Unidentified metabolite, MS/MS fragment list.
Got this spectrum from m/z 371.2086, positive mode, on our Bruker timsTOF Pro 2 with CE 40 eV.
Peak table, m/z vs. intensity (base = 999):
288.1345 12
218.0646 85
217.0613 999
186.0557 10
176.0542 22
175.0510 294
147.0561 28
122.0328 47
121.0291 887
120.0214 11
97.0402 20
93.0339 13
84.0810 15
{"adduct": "[M+H]+", "formula": "C20H26N4O3", "smiles": "Cc1nc(COc2ccccc2C(=O)N2CCC(NCC3CC3)CC2)no1"}
